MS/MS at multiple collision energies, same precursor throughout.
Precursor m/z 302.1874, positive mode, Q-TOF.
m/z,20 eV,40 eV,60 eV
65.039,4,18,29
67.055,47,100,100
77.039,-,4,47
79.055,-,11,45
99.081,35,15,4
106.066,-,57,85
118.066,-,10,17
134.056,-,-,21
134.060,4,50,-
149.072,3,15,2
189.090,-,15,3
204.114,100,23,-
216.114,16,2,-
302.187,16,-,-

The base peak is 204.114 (C11H14N3O+) when the collision energy is low and 67.055 (C5H7+) when it is high.
How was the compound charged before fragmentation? [M+H]+
Which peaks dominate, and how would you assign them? 216.114 C12H14N3O+; 204.114 C11H14N3O+; 106.066 C7H8N+; 99.081 C6H11O+; 79.055 C6H7+; 77.039 C6H5+; 67.055 C5H7+; 65.039 C5H5+
Give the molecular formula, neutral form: C17H23N3O2
Give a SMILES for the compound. CCc1noc(-c2ccc(C)c(NC(COC)C3CC3)c2)n1
Assigned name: N-(1-cyclopropyl-2-methoxyethyl)-5-(3-ethyl-1,2,4-oxadiazol-5-yl)-2-methylaniline
